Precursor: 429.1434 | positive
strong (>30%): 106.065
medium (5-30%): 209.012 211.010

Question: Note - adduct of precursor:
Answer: [M+H]+
Question: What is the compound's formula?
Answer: C20H21ClN6O3
Question: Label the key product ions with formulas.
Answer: 106.065 C7H8N+
Question: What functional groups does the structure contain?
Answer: amide; methoxy; benzene ring; aryl chloride
Question: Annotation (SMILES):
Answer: COc1cc(-n2cnnn2)c(Cl)cc1C(=O)NCc1ccc(NC(=O)C(C)C)cc1
Question: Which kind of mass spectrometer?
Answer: Bruker timsTOF Pro 2
Question: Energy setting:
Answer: 40 eV
Question: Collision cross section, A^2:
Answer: 219.1
